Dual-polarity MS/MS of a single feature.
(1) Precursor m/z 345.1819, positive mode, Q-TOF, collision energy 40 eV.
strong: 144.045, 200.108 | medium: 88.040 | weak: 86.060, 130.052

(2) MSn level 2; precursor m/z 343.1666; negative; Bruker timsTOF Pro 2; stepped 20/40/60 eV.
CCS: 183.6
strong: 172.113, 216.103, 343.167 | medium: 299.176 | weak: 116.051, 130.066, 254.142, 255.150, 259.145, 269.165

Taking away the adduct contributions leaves 344.1746 from 345.1819 as [M+H]+, 344.1739 from 343.1666 as [M-H]-.
{"formula": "C19H24N2O4", "fragments": "from the [M-H]- precursor, 299.176 C18H23N2O2-; 172.113 C12H14N-; 116.051 C8H6N-", "smiles": "CC(C)Cn1cc(C(=O)N2CCOC(CC(=O)O)C2)c2ccccc21"}
